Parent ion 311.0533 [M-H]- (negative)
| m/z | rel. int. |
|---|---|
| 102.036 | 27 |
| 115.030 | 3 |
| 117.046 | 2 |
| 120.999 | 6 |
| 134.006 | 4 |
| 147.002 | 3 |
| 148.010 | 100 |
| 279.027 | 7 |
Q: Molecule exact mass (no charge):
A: 312.0602
Q: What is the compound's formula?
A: C13H16N2O3S2
Q: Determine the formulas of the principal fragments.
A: 279.027 C12H11N2O2S2-; 148.010 C7H4N2S-; 134.006 C7H4NS-
Q: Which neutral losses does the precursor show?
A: CH4O (methanol) to 279.027
Q: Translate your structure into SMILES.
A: c1cccc2c(NS(=O)(=O)CC(OC)C3CC3)nsc12
Q: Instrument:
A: Bruker timsTOF Pro 2
Q: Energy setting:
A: 40 eV
Q: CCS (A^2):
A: 169.8
